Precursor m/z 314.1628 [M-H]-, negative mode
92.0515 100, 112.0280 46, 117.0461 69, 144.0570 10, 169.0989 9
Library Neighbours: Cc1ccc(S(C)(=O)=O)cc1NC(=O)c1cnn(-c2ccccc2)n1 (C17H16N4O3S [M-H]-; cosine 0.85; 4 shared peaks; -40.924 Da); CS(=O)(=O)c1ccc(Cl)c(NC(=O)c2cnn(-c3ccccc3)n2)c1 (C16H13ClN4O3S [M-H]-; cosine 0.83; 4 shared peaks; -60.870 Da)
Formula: C16H21N5O2
Name: N,4-dimethyl-2-[(2-phenyl-2H-1,2,3-triazol-4-yl)formamido]pentanamide
Smiles: O=C(NC)C(CC(C)C)NC(=O)c1cnn(-c2ccccc2)n1
Instrument: Bruker timsTOF Pro 2
Collision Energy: 40 eV
Ccs: 184.7
